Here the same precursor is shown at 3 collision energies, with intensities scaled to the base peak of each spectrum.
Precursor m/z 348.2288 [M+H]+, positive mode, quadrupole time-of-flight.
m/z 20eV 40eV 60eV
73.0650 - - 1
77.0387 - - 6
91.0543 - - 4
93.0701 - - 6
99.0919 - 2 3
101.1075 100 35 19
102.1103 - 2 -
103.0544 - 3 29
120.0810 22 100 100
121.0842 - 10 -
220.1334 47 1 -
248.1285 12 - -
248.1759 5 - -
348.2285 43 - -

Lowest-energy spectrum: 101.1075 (C5H13N2+) on top. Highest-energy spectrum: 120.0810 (C8H10N+) on top.
FRAGMENTS	248.1285 C14H18NO3+; 220.1334 C13H18NO2+; 120.0810 C8H10N+; 103.0544 C8H7+; 101.1075 C5H13N2+
FORMULA	C19H29N3O3
NAME	(2R)-2-hydroxy-3-methyl-N-[1-(4-methylpiperazin-1-yl)-1-oxo-3-phenylpropan-2-yl]butanamide
SMILES	CC(C)C(O)C(=O)NC(Cc1ccccc1)C(=O)N1CCN(C)CC1
